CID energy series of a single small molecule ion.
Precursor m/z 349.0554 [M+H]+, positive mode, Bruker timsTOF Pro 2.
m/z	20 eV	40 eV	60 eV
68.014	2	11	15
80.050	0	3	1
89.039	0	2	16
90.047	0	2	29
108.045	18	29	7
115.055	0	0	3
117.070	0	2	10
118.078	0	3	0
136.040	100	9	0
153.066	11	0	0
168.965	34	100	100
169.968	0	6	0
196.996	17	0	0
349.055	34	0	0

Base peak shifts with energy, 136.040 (C7H6NO2+) first, then 168.965 (C7H6Br+) at the top of the ramp.
Question: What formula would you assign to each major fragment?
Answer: 196.996 C9H10Br+, 168.965 C7H6Br+, 153.066 C7H9N2O2+, 136.040 C7H6NO2+, 108.045 C6H6NO+, 90.047 C7H6+, 89.039 C7H5+, 68.014 C3H2NO+
Question: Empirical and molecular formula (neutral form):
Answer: C16H17BrN2O2
Question: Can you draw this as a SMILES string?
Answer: CC(Cc1ccccc1Br)NC(=O)c1conc1C1CC1
Question: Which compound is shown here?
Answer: N-[1-(2-bromophenyl)propan-2-yl]-3-cyclopropyl-1,2-oxazole-4-carboxamide
